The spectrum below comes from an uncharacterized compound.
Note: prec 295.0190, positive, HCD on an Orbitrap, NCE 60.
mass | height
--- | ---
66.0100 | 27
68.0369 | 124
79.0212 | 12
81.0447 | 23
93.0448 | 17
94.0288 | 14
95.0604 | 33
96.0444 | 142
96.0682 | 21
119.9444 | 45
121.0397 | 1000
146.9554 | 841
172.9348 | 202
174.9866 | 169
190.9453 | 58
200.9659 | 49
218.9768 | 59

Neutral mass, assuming [M+H]+: 295.0190 - 1.0073 = 294.0117 Da.
Elemental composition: C11H11BrN4O, +0.3 ppm, RDBE 8.
Fragments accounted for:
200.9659 C6H6BrN2O+, loss of C5H6N2
174.9866 C5H8BrN2+, loss of C6H4N2O
172.9348 C4H2BrN2O+, loss of C7H10N2
146.9554 C3H4BrN2+, loss of C8H8N2O
121.0397 C6H5N2O+, loss of C5H7BrN2
95.0604 C5H7N2+, loss of C6H5BrN2O
Formula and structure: C11H11BrN4O; CCn1cc(Br)c(C(=O)Nc2cccnc2)n1
